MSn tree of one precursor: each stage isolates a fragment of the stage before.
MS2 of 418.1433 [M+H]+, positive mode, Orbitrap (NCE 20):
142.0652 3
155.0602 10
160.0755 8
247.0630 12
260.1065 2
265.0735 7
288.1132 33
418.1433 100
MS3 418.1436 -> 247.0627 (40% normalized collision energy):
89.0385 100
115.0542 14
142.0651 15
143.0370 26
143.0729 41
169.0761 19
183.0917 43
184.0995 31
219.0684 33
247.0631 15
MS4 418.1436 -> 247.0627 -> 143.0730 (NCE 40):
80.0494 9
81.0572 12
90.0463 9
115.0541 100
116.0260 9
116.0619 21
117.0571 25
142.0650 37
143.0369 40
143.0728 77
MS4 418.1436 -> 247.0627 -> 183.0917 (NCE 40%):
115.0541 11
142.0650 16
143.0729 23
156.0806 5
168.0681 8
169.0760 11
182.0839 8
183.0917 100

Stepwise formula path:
C23H21ClN5O+ -(C10H9N3)-> C13H12ClN2O+ -(CHClO)-> C12H11N2+
Which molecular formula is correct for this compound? C23H20ClN5O. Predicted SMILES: Cc1nn(Cc2cccc(C(=O)NN=Cc3cccc4cccnc34)c2)c(C)c1Cl.
